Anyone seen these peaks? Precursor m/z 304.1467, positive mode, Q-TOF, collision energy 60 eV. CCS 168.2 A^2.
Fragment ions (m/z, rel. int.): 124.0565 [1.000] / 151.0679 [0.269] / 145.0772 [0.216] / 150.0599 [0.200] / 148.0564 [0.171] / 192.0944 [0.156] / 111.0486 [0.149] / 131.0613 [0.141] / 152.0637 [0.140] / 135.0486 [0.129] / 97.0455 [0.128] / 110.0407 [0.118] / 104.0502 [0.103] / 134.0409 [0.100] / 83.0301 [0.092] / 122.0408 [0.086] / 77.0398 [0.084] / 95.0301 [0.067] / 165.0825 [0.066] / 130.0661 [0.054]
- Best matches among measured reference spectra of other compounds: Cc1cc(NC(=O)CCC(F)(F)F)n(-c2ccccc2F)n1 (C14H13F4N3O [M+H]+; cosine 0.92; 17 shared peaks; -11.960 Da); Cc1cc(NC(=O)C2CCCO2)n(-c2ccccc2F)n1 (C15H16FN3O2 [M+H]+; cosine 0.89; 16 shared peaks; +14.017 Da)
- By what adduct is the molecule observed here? [M+H]+
- Formula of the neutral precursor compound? C16H18FN3O2
- Assign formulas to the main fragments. 192.0944 C10H11FN3+; 97.0455 C6H6F+; 95.0301 C6H4F+
- Predicted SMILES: c1(NC(=O)C2CCOCC2)cc(C)nn1-c1ccccc1F
- Proposed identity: N-[1-(2-fluorophenyl)-3-methyl-1H-pyrazol-5-yl]oxane-4-carboxamide
